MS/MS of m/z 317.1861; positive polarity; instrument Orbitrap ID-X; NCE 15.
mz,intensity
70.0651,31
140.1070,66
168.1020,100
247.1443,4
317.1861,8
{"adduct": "[M+H]+", "neutral_mass": "316.1787", "precursor_ion": "C18H25N2O3+", "fragments": "247.1443 C14H19N2O2+; 168.1020 C9H14NO2+; 140.1070 C8H14NO+; 70.0651 C4H8N+", "diagnostic_ions": "70.0651 = pyrrolinium (proline/pyrrolidine immonium)", "formula": "C18H24N2O3", "smiles": "CCCC(=O)N1CCCC1C(=O)NC1COc2ccccc2C1"}
